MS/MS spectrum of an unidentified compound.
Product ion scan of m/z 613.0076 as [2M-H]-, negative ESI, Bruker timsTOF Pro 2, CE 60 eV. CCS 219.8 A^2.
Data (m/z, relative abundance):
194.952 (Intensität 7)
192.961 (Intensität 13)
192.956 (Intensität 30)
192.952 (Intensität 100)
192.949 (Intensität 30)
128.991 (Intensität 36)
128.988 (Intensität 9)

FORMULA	C11H11ClFNO4S
RDBE	6
GROUPS	carboxylic acid; sulfonamide; benzene ring; pyrrolidine; aryl fluoride; aryl chloride
SMILES	O=C(O)C1CCCN1S(=O)(=O)c1ccc(F)c(Cl)c1
